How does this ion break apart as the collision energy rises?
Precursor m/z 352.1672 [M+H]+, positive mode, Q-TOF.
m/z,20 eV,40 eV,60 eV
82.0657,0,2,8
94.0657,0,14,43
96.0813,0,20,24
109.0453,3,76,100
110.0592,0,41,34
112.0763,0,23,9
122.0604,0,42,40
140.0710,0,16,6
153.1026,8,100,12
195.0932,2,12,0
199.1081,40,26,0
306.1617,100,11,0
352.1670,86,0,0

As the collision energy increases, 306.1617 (C16H21FN3O2+) gives way to 109.0453 (C7H6F+) as the dominant ion.
- Assign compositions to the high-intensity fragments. 306.1617 C16H21FN3O2+, 199.1081 C9H15N2O3+, 195.0932 C10H12FN2O+, 153.1026 C8H13N2O+, 140.0710 C7H10NO2+, 122.0604 C7H8NO+, 112.0763 C6H10NO+, 110.0592 C6H8NO+
- What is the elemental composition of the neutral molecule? C17H22FN3O4
- Annotated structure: CNC(=O)C1CCC(C(=O)O)N(CC(=O)NCc2ccc(F)cc2)C1
